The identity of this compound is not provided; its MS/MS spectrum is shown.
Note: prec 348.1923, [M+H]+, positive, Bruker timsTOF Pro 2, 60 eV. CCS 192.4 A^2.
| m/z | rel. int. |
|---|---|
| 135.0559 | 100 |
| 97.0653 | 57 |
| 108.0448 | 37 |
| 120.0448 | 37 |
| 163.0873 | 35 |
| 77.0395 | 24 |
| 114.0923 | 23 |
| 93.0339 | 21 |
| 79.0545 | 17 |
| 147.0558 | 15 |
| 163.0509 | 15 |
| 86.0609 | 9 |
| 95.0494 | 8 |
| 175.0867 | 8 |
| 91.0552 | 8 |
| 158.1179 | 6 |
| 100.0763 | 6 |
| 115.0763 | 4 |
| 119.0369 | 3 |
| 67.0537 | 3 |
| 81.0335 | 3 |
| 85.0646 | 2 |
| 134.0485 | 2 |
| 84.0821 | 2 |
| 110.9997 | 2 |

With [M+H]+ as the ion type, we get M = 348.1923 - 1.0073 = 347.1850.
Mass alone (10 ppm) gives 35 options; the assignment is C18H25N3O4, error +1.5 ppm, RDBE 8.
Explaining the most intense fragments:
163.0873 C9H11N2O+, loss of C9H15NO3
135.0559 C7H7N2O+, loss of C11H19NO3
114.0923 C6H12NO+, loss of C12H14N2O3
108.0448 C6H6NO+, loss of C12H20N2O3
97.0653 C6H9O+, loss of C12H17N3O3
93.0339 C6H5O+, loss of C12H21N3O3
77.0395 C6H5+, loss of C12H21N3O4; phenyl
Substructures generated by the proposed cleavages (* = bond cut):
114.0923 *N(C)C1(*)CCOCC1
97.0653 *CC1(*)CCOCC1
93.0339 *Oc1ccc(*)cc1
77.0395 *c1ccc(*)cc1
Compound: [4-({[3-(4-ethoxyphenyl)-1,2,4-oxadiazol-5-yl]methyl}(methyl)amino)oxan-4-yl]methanol. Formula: C18H25N3O4. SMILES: OCC1(N(C)Cc2nc(-c3ccc(OCC)cc3)no2)CCOCC1.
